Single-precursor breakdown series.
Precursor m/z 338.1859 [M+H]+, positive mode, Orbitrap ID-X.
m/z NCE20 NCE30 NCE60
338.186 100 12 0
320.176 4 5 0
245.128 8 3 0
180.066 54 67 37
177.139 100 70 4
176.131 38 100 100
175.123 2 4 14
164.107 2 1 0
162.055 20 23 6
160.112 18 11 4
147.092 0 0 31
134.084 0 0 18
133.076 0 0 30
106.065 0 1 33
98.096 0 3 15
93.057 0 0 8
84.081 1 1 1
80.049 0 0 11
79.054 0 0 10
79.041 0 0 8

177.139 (C11H17N2+) dominates at low energy and 176.131 (C11H16N2+) at high energy.
Neutral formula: C20H23N3O2. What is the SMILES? O=C(c1ccc(C2CC2)[nH]c1=O)N1CCCCCC1c1ccncc1.
